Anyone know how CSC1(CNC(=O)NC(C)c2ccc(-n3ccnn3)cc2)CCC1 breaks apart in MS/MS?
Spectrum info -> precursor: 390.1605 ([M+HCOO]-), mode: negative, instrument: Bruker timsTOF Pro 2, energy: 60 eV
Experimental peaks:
80.050 10 C5H6N-
116.050 42 C8H6N-
118.067 14 C8H8N-
141.046 10 C9H5N2-
142.065 37
144.058 100 C8H6N3-
170.051 3
